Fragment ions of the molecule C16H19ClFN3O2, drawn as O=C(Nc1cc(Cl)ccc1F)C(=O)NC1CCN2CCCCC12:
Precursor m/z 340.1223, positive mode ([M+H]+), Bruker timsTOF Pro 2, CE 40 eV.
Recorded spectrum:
96.081(7%),122.097(7%),124.112(21%),139.087(10%),167.119(100%),340.123(3%)
Collision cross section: 188.2
